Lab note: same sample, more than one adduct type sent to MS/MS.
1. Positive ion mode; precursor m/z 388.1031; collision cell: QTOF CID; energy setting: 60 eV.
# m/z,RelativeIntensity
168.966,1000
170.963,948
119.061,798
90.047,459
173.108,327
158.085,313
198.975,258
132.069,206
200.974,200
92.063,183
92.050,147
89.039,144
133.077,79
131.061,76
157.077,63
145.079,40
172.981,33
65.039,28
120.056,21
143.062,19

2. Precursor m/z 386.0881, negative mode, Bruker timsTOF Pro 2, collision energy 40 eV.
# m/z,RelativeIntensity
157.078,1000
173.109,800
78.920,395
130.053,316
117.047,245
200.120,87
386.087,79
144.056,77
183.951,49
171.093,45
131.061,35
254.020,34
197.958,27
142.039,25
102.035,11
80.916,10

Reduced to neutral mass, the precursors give 387.0958 from 388.1031 as [M+H]+; 387.0954 from 386.0881 as [M-H]-.
Question: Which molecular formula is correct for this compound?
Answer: C19H22BrN3O
Question: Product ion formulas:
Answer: from the [M-H]- precursor, 173.109 C11H13N2-, 157.078 C10H9N2-, 130.053 C8H6N2-, 117.047 C7H5N2-, 78.920 Br-
Question: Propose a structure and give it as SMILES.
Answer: COc1ccc(Br)cc1CNC(c1nc2ccccc2[nH]1)C(C)C
